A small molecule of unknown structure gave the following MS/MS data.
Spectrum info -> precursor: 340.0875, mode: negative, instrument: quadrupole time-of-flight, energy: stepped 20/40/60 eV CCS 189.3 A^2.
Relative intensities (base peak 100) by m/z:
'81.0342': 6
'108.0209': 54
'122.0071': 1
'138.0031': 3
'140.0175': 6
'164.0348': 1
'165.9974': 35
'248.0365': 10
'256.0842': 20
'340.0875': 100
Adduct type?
[M-H]-
Which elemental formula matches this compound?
C16H15N5O2S
Suggested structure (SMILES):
O=C(CNC(=O)c1ccsc1)Nc1cnn(Cc2ccncc2)c1
Title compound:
N-{1-[(pyridin-4-yl)methyl]-1H-pyrazol-4-yl}-2-[(thiophen-3-yl)formamido]acetamide
